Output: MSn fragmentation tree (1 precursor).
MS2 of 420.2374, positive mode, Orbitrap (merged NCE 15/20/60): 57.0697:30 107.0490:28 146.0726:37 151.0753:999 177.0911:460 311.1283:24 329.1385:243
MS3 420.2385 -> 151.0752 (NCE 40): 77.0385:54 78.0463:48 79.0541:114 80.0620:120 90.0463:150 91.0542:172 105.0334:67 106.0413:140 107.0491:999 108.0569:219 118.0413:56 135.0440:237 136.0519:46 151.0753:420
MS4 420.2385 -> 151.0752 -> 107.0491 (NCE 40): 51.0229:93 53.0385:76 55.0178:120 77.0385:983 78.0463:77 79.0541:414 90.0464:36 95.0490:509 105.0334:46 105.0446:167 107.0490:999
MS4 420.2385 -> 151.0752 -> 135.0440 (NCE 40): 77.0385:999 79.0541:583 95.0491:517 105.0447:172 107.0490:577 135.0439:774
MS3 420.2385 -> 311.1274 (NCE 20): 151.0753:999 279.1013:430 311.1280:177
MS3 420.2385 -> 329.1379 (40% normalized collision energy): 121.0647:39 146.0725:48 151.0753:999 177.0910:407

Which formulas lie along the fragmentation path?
C23H34NO6+ -(C14H23NO4)-> C9H11O2+ -(C2H4O)-> C7H7O+
C23H34NO6+ -(C14H23NO4)-> C9H11O2+ -(CH4)-> C8H7O2+
C23H34NO6+ -(C4H15NO2)-> C19H19O4+
C23H34NO6+ -(C4H13NO)-> C19H21O5+
Which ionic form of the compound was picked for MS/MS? [M+NH4]+. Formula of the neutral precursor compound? C23H30O6. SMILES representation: COc1ccc(CCC(O)c2cccc(OCC(=O)OC(C)(C)C)c2)cc1OC.
